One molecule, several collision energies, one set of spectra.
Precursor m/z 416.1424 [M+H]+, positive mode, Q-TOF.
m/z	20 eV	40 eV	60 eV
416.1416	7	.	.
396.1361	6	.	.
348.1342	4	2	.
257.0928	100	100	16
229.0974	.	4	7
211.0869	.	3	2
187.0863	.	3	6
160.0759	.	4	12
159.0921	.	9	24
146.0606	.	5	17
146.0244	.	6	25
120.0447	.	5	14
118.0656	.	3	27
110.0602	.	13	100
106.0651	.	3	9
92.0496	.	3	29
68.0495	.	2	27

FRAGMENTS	146.0606 C9H8NO+, 120.0447 C7H6NO+, 118.0656 C8H8N+, 110.0602 C6H8NO+, 92.0496 C6H6N+, 68.0495 C4H6N+
FORMULA	C21H19F2N3O4
SMILES	Cc1noc(C)c1CC(=O)Nc1cccc(C(=O)Nc2cccc(OC(F)F)c2)c1
NAME	N-[3-(difluoromethoxy)phenyl]-3-[2-(3,5-dimethyl-1,2-oxazol-4-yl)acetamido]benzamide
